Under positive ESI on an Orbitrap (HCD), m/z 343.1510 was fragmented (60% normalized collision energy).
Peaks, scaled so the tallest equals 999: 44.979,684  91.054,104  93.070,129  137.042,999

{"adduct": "[M+H]+", "fragments": "137.042 C8H9S+, 93.070 C7H9+, 91.054 C7H7+, 44.979 CHS+", "formula": "C16H26N2O2S2", "smiles": "CCS(=O)(=O)NCC1CCN(Cc2ccccc2SC)CC1"}
